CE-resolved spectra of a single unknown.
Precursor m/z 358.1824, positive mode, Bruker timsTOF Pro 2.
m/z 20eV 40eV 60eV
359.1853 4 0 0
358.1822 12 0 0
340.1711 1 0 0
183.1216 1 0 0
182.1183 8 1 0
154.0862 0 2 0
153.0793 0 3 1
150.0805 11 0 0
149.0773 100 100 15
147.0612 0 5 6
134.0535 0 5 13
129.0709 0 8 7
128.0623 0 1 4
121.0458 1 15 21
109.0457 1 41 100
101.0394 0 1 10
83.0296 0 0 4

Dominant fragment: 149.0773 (C10H10F+) at low energy, 109.0457 (C7H6F+) at high energy.
Which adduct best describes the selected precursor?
[M+H]+
What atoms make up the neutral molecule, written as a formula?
C21H24FNO3
Give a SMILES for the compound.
CCOc1ccc(OCC)c(NC(=O)C2(c3cccc(F)c3)CCC2)c1
Putative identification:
N-(2,5-diethoxyphenyl)-1-(3-fluorophenyl)cyclobutane-1-carboxamide
